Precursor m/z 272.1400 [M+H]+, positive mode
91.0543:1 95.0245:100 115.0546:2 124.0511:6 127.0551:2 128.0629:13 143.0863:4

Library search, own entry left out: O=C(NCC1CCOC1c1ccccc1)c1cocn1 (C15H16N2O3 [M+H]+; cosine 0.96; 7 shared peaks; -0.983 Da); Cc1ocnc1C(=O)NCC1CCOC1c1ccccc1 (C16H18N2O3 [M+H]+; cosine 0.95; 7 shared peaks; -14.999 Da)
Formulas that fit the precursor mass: C10H20F3N3S (-1.0 ppm), C15H17N3O2 (+2.4 ppm), C8H22FN5S2 (+9.8 ppm); 18 CHNOPSFCl formulas within 10 ppm
Q: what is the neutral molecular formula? C15H17N3O2
Exercise: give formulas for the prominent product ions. 128.0629 C10H8+, 124.0511 C5H6N3O+, 95.0245 C4H3N2O+
DBE: 9
Proposed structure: O=C(NCC1CCOC1c1ccccc1)c1cc[nH]n1
Instrument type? Bruker timsTOF Pro 2
CE: 40 eV
